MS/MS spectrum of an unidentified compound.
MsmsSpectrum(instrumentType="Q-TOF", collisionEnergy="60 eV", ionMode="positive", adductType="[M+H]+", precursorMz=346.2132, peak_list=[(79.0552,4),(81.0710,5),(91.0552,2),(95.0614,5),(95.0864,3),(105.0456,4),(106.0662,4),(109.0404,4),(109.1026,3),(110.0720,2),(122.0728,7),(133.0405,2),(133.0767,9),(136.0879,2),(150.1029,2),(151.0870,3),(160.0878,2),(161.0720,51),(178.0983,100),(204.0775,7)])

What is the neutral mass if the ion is [M+H]+? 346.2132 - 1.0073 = 345.2059 Da.
Accurate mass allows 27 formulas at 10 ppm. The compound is C19H27N3O3 (+2.0 ppm, 8 rings plus double bonds).
Main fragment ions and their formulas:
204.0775 C10H10N3O2+, loss of C9H18O
178.0983 C9H12N3O+, loss of C10H16O2
161.0720 C9H9N2O+, loss of C10H19NO2
133.0767 C8H9N2+, loss of C11H19NO3
122.0728 C6H8N3+, loss of C13H20O3
105.0456 C6H5N2+, loss of C13H23NO3
95.0614 C5H7N2+, loss of C14H21NO3
81.0710 C6H9+, loss of C13H19N3O3
79.0552 C6H7+, loss of C13H21N3O3
Rough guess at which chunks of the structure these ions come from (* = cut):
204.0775 *C(=O)Nc1ccc(N2CCCC2=O)cn1
178.0983 *Nc1ccc(N2CCCC2=O)cn1
161.0720 *c1ccc(N2CCCC2=O)cn1
95.0614 *Nc1ccc(*)cn1
Our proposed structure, CC(C)C1CC(CC(=O)Nc2ccc(N3CCCC3=O)cn2)CCO1, matches the formula C19H27N3O3.
